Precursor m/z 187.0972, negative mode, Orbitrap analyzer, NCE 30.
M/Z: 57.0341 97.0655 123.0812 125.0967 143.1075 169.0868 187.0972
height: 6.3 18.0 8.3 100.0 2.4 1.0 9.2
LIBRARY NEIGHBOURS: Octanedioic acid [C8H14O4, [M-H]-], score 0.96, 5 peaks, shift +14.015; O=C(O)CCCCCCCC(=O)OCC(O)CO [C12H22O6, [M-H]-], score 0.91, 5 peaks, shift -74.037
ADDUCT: [M-H]-
FORMULA: C9H16O4
FRAGMENTS: 125.0967 C8H13O-, 123.0812 C8H11O-, 97.0655 C6H9O-, 57.0341 C3H5O-
CLASS: Fatty Acyls / Fatty acids and conjugates
NP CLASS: Fatty acids > Fatty Acids and Conjugates
SMILES: O=C(O)CCCCCCCC(=O)O
NAME: azelaic acid
REPORTED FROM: Homo sapiens, Fritillaria monantha, Fritillaria hupehensis
